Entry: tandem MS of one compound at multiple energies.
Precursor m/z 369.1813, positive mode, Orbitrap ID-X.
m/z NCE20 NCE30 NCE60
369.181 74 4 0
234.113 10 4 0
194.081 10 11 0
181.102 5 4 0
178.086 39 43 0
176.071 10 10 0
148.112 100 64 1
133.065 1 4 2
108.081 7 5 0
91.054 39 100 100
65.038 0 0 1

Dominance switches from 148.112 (C10H14N+) to 91.054 (C7H7+) across the collision energy range.
Which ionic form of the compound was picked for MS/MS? [M+H]+
Which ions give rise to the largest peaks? 234.113 C13H16NO3+, 194.081 C10H12NO3+, 178.086 C10H12NO2+, 176.071 C10H10NO2+, 148.112 C10H14N+, 91.054 C7H7+
Neutral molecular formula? C21H24N2O4
Compound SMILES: CC1(C)OC(C(=O)NCc2ccccc2)C(C(=O)NCc2ccccc2)O1
